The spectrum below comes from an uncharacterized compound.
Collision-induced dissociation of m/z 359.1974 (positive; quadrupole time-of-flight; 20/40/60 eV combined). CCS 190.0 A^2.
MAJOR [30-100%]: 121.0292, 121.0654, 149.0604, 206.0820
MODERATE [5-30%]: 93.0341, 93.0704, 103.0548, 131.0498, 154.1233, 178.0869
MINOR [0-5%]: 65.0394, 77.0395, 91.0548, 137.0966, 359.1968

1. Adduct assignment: [M+H]+
2. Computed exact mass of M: 358.1893
3. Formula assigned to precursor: C20H27N2O4+
4. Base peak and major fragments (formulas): 206.0820 C11H12NO3+, 149.0604 C9H9O2+, 131.0498 C9H7O+, 121.0654 C8H9O+, 121.0292 C7H5O2+
5. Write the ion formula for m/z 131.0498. C9H7O+
6. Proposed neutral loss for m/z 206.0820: C9H15NO
7. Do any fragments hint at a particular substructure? 77.0395 = phenyl
8. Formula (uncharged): C20H26N2O4
9. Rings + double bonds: 9
10. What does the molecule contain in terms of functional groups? amide, benzene ring
11. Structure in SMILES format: CCOc1ccccc1C(=O)NCC(=O)NC1C2CCOC2C12CCC2
